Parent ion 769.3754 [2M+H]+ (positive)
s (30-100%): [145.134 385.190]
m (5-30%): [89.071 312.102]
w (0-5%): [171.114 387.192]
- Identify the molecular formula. C17H28N4O4S
- Give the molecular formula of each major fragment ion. 385.190 C17H29N4O4S+, 312.102 C13H18N3O4S+, 145.134 C7H17N2O+, 89.071 C3H9N2O+
- Number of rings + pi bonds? 6
- What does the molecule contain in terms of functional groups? amide; sulfonamide; urea; benzene ring
- 2D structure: c1cc(CNC(=O)N(C)CC(=O)NC(C)(C)C)ccc1CS(=O)(=O)NC
- Which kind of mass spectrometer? Bruker timsTOF Pro 2
- Which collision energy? 20/40/60 eV combined
- CCS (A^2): 273.0
